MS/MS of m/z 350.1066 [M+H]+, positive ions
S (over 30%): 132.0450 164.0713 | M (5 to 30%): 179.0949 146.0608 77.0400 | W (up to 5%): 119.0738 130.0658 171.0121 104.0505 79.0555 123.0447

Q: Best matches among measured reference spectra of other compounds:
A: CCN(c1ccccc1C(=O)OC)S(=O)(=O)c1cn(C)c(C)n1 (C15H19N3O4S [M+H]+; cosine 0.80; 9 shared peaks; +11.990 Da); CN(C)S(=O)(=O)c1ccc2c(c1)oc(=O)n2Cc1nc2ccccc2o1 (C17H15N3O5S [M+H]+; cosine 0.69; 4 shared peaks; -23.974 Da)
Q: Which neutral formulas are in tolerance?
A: C17H19NO5S (+2.7 ppm), C10H19F3N3O5P (-6.1 ppm), C18H20FNOS2 (+6.6 ppm), C8H18F3N7OS2 (+7.7 ppm), C10H24NO8PS (+9.5 ppm); 83 CHNOPSFCl formulas within 10 ppm
Q: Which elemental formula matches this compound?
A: C17H19NO5S
Q: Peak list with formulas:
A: 179.0949 C10H13NO2+; 164.0713 C9H10NO2+; 132.0450 C8H6NO+
Q: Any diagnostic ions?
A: 77.0400 = phenyl
Q: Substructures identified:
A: ester; methoxy; aniline nitrogen; sulfonamide; benzene ring
Q: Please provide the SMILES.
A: CCN(c1ccccc1C(=O)OC)S(=O)(=O)c1ccccc1OC
Q: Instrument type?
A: Bruker timsTOF Pro 2
Q: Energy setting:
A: 40 eV
Q: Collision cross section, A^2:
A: 168.4
